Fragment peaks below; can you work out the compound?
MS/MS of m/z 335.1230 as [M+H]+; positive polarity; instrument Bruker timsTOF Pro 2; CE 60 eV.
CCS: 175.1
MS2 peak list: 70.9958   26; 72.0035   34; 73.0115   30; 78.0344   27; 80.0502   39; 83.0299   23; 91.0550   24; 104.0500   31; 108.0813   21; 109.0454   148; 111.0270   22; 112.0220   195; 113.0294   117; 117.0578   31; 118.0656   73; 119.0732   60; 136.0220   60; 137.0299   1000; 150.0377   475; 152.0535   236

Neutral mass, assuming [M+H]+: 335.1230 - 1.0073 = 334.1157 Da.
Mass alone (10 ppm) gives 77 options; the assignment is C17H19FN2O2S, error +1.8 ppm, RDBE 9.
Formulas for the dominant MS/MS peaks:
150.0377 C8H8NS+, loss of C9H12FNO2
137.0299 C7H7NS+, loss of C10H13FNO2
136.0220 C7H6NS+, loss of C10H14FNO2
119.0732 C8H9N+, loss of C9H11FNO2S
118.0656 C8H8N+, loss of C9H12FNO2S
117.0578 C8H7N+, loss of C9H13FNO2S
113.0294 C5H7NS+, loss of C12H13FNO2
112.0220 C5H6NS+, loss of C12H14FNO2
109.0454 C7H6F+, loss of C10H14N2O2S; fluorobenzyl
Structural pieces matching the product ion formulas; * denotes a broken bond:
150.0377 *C(c1nc(C)cs1)C1CC1
137.0299 *c1csc(C(*)C2CC2)n1
136.0220 *c1csc(C(*)C2CC2)n1
113.0294 *C(*)c1nc(C)cs1
Which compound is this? N-[cyclopropyl(4-methyl-1,3-thiazol-2-yl)methyl]-2-(5-fluoro-2-methoxyphenyl)acetamide, C17H19FN2O2S, SMILES COc1ccc(F)cc1CC(=O)NC(c1nc(C)cs1)C1CC1.
